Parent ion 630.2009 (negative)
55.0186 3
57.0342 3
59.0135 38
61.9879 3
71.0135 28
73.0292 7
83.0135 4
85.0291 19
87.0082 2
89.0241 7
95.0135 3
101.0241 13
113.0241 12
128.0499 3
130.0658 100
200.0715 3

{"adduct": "[M-H]-", "neutral_mass": "631.2112", "formula": "C27H37NO16", "class": "Organoheterocyclic compounds > Indoles and derivatives > Indolyl carboxylic acids and derivatives", "smiles": "O=C(O)Cc1cn(C2OCC(OC3OC(CO)C(O)C(O)C3O)C(O)C2OC2OC(CO)C(O)C(O)C2O)c2ccccc12", "instrument": "Orbitrap ID-X", "collision_energy": "NCE 60"}
